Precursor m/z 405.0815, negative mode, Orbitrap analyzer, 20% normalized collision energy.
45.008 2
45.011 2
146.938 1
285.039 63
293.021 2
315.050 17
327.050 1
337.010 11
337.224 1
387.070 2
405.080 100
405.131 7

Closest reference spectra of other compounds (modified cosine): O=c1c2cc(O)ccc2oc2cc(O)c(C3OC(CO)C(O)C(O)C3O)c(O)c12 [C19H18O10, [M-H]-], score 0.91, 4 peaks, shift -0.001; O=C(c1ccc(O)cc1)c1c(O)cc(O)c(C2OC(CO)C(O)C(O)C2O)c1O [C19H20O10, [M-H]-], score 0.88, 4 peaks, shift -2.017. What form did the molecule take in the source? [M-H]-. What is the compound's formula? C19H18O10. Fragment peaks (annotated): 315.050 C16H11O7-, 285.039 C15H9O6-. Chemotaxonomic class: Benzopyrans / 1-benzopyrans. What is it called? Lancerin. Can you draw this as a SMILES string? O=c1c2cc(O)ccc2oc2c(C3OC(CO)C(O)C(O)C3O)c(O)cc(O)c12. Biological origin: Polygala tenuifolia, Polygala caudata, Tripterospermum lanceolatum, Polygala sibirica.
